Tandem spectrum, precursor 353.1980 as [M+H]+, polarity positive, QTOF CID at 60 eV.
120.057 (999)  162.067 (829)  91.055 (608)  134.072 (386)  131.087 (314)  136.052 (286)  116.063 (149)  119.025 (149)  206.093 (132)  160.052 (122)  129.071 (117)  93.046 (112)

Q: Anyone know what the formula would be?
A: C20H24N4O2
Q: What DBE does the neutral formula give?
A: 11
Q: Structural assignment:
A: O=C(Nc1cccnc1N1CCOCC1)N1CCC(c2ccccc2)C1
